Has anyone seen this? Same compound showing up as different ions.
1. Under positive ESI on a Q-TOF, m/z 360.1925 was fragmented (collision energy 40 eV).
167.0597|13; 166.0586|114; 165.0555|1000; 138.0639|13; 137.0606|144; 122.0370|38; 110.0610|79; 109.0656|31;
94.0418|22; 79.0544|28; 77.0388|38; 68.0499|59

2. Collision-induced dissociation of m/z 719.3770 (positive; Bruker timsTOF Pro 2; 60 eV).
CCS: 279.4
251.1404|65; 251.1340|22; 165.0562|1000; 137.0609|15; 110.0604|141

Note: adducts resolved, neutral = 359.1852 from 360.1925 as [M+H]+; 359.1849 from 719.3770 as [2M+H]+.
Molecular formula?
C19H25N3O4
Main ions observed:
from the [2M+H]+ precursor, 251.1404 C13H19N2O3+, 165.0562 C9H9O3+, 110.0604 C6H8NO+
Give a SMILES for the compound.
COc1ccc(C(=O)N2CCN(Cc3c(C)noc3C)CC2)cc1OC
